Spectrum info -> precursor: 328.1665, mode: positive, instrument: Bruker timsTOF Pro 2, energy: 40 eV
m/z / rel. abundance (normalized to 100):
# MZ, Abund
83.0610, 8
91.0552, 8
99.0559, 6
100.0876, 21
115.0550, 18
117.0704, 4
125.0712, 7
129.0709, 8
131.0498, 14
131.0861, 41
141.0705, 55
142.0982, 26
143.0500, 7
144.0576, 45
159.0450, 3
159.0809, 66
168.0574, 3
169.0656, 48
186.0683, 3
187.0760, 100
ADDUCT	[M+H]+
FRAGMENTS	187.0760 C12H11O2+, 169.0656 C12H9O+, 159.0809 C11H11O+, 144.0576 C8H6N3+, 141.0705 C11H9+
FORMULA	C18H21N3O3
GROUPS	amide, benzene ring
SMILES	Cc1nc(CCN(C)C(=O)C2CC23CCOc2ccccc23)no1
